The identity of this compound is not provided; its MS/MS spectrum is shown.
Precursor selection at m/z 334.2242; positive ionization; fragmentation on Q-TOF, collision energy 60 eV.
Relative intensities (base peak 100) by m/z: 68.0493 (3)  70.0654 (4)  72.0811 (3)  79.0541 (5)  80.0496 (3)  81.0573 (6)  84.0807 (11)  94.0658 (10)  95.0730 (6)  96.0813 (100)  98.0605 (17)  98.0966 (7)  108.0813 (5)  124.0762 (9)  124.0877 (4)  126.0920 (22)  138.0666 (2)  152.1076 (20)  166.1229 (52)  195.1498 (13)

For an [M+H]+ ion, the uncharged species has mass 334.2242 - 1.0073 = 333.2169 Da.
12 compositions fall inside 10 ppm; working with C17H27N5O2 (+1.3 ppm; RDBE 7).
Major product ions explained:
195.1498 C11H19N2O+, loss of C6H9N3O
166.1229 C10H16NO+, loss of C7H12N4O
152.1076 C9H14NO+, loss of C8H14N4O
126.0920 C7H12NO+, loss of C10H16N4O
98.0605 C5H8NO+, loss of C12H20N4O
96.0813 C6H10N+, loss of C11H18N4O2
84.0807 C5H10N+, loss of C12H18N4O2; tetrahydropyridinium (piperidine type)
The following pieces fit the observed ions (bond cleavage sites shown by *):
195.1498 *CN1CCC(C(=O)N2CCCC2)CC1
166.1229 *CCC(CC*)C(=O)N1CCCC1
98.0605 *C(=O)N1CCCC1
96.0813 *CN1CCC(*)CC1
Formula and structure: C17H27N5O2; Cn1nc(C)cc1NC(=O)CN1CCC(C(=O)N2CCCC2)CC1
